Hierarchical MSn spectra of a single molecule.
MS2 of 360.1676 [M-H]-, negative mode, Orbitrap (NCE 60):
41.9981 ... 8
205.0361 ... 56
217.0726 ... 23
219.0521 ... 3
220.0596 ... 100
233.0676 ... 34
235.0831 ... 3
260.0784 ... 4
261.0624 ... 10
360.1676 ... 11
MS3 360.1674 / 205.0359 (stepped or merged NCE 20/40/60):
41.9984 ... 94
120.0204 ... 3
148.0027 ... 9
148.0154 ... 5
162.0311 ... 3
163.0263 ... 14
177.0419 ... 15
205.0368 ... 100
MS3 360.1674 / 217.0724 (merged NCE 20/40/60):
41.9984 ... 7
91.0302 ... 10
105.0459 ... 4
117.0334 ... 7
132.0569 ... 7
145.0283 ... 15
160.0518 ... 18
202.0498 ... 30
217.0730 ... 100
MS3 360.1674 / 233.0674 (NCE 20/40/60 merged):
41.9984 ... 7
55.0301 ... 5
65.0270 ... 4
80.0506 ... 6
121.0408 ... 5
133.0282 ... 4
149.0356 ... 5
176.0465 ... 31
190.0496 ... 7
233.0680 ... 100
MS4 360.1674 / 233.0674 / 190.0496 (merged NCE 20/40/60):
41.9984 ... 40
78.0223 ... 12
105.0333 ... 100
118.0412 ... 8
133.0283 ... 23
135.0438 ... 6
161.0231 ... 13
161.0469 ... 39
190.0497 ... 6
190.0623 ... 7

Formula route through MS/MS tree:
C17H22N5O4-, minus C9H17NO gives C8H5N4O3-
C17H22N5O4-, minus C7H13NO2 gives C10H9N4O2-
C17H22N5O4-, minus C7H13NO gives C10H9N4O3-, minus C2H3O gives C8H6N4O2-
Q: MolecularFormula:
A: C17H23N5O4
Q: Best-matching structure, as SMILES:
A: Cn1c(=O)n(C)c(=O)c2nc(CCC(=O)NC3CCCCC3)c(=O)[nH]c21
Q: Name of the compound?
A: N-cyclohexyl-3-(7-hydroxy-1,3-dimethyl-2,4-dioxo-1,2,3,4-tetrahydropteridin-6-yl)propanamide
